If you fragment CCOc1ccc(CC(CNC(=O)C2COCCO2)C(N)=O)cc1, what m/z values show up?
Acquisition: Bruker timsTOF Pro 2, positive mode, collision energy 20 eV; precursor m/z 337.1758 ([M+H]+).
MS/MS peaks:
# STRONG (>30%)
189.0918 [C12H13O2+]
# MEDIUM (5-30%)
132.0658 [C5H10NO3+]; 135.0809 [C9H11O+]; 320.1498 [C17H22NO5+]
